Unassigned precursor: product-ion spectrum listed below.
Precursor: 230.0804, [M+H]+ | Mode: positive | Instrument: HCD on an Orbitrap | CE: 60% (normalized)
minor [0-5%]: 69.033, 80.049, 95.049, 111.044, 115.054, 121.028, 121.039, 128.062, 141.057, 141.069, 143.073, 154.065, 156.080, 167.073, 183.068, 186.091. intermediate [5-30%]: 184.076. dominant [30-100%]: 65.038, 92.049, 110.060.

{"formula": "C13H11NO3", "smiles": "Cc1cccnc1Oc1ccc(C(=O)O)cc1"}
